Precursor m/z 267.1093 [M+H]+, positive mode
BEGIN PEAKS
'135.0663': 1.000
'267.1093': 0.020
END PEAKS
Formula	C11H14N4O4
Smiles	Nc1ncnc2c1ccn2C1OC(CO)C(O)C1O
Name	tubercidin
Main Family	Streptomycetaceae
Instrument	Orbitrap ID-X
Collision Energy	30% (normalized)
